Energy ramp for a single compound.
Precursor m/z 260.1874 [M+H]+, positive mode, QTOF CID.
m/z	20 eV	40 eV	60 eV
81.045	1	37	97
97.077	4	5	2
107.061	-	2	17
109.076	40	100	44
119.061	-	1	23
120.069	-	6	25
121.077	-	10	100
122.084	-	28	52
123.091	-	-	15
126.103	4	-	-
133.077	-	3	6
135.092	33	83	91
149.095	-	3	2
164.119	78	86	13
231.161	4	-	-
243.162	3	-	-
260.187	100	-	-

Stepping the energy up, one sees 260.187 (C14H22N5+) lose its lead to 121.077 (C7H9N2+).
Question: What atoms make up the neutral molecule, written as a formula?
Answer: C14H21N5
Question: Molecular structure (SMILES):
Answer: CCn1ccnc1CNCC1CCCn2ccnc21
